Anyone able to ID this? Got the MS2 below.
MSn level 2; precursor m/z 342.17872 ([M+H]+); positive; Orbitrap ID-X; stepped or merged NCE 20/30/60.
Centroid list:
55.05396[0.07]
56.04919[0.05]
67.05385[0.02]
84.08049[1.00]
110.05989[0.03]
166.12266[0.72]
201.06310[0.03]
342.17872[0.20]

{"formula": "C17H22F3N3O", "smiles": "CN(c1ncccc1C(F)(F)F)C1CCCN(C(=O)CC2CC2)C1"}
